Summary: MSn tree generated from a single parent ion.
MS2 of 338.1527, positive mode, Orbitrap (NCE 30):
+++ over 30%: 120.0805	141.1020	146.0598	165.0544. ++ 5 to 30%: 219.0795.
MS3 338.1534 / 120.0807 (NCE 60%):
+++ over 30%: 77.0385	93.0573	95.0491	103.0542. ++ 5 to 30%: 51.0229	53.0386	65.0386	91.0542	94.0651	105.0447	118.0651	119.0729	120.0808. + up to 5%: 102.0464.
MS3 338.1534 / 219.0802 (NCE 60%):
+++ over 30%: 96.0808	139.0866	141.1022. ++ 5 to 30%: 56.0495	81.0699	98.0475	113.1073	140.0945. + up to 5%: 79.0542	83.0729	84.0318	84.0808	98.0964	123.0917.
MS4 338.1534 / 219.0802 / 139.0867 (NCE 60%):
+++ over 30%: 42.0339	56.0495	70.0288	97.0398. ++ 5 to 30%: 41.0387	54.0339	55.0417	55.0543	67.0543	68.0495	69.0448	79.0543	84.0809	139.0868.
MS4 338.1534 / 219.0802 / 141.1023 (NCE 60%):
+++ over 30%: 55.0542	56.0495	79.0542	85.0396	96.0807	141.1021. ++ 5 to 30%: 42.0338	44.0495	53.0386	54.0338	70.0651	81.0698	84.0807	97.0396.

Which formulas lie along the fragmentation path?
C16H24N3O3S+, minus C8H14N2O3S gives C8H10N+
Adduct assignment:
[M+H]+
What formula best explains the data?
C16H23N3O3S
Write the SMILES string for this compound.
CS(=O)(=O)NCC1CCCCN1C(=O)N1CCc2ccccc21
